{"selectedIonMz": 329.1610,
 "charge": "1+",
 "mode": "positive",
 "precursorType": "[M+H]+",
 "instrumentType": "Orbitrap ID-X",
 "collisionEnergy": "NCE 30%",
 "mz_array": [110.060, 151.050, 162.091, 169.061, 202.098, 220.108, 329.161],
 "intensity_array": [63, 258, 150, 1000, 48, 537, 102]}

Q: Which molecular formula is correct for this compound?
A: C17H20N4O3
Q: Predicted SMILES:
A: c1(C(=O)N2CCC(Oc3cccc(C)n3)C2)cc2n(n1)CCCO2
